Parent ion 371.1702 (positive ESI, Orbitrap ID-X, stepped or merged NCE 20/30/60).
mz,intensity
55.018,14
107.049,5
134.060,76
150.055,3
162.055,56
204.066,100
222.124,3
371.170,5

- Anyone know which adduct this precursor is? [M+H]+
- MolecularFormula: C19H22N4O4
- Molecular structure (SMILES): Cc1noc(C2CCCN(C(=O)CCN3C(=O)COc4ccccc43)C2)n1
